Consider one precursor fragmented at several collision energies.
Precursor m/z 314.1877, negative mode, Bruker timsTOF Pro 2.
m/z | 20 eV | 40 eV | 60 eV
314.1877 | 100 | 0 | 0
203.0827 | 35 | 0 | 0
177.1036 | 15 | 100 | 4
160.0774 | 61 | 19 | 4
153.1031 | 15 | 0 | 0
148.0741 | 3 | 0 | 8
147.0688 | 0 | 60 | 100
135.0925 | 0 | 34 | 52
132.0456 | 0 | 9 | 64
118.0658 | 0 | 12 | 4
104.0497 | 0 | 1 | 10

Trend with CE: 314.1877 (C18H24N3O2-) dominant early, 147.0688 (C9H9NO-) dominant late.
{"adduct": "[M-H]-", "formula": "C18H25N3O2", "name": "N-[4-(2-{[(dicyclopropylmethyl)carbamoyl]amino}ethyl)phenyl]acetamide", "smiles": "CC(=O)Nc1ccc(CCNC(=O)NC(C2CC2)C2CC2)cc1"}
